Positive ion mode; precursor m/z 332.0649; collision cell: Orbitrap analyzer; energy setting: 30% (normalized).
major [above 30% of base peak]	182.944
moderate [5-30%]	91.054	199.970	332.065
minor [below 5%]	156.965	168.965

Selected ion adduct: [M+H]+. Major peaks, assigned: 199.970 C7H7BrNO+, 182.944 C7H4BrO+, 91.054 C7H7+. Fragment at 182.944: C7H4BrO+. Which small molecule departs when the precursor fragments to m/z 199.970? C10H12. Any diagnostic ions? 91.054 = benzyl/tropylium. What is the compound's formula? C17H18BrNO. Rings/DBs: 9. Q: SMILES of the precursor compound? O=C(NCCCCc1ccccc1)c1cccc(Br)c1.
